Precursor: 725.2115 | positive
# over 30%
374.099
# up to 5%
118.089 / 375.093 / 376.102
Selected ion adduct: [2M+Na]+. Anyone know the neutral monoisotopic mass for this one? 351.1107. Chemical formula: C20H17NO5. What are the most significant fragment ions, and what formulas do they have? 374.099 C20H17NNaO5+. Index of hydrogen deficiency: 13. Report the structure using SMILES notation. O1COc2ccc(CNC(=O)c3cc(=O)c4cc(CC)ccc4o3)cc21. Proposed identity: N-[(1,3-dioxaindan-5-yl)methyl]-6-ethyl-4-oxo-4H-chromene-2-carboxamide. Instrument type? Bruker timsTOF Pro 2. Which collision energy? 20/40/60 eV combined. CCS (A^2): 256.4.
